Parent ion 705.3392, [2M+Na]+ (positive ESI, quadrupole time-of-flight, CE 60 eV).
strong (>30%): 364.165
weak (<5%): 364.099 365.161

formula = C19H23N3O3
